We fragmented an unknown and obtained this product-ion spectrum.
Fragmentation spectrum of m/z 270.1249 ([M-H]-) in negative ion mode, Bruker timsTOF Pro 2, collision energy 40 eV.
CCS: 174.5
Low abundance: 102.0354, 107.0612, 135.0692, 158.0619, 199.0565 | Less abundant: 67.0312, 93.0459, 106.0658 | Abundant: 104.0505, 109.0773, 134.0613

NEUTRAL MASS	271.1321
PRECURSOR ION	C15H16N3O2-
FRAGMENTS	134.0613 C8H8NO-; 109.0773 C6H9N2-; 106.0658 C7H8N-; 104.0505 C7H6N-; 93.0459 C5H5N2-; 67.0312 C3H3N2-
FORMULA	C15H17N3O2
RDBE	9
GROUPS	amide, benzene ring, pyrazole
SMILES	CC(C)n1cc(C(=O)Nc2ccc3c(c2)COC3)cn1
